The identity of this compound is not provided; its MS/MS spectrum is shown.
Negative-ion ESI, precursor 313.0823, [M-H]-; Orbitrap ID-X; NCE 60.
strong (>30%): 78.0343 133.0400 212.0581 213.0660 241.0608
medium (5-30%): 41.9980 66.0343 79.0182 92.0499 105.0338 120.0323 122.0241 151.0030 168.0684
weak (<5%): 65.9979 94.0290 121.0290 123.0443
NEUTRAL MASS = 314.0903
PRECURSOR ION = C16H13N2O5-
FRAGMENTS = 241.0608 C13H9N2O3-; 213.0660 C12H9N2O2-; 120.0323 C6H4N2O-; 41.9980 CNO-
DIAGNOSTIC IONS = 41.9980 = cyanate
FORMULA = C16H14N2O5
RDBE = 11
GROUPS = ester; benzene ring; pyrazole
SMILES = CCOC(=O)c1c(C)c(=O)oc2c1c(=O)[nH]n2-c1ccccc1
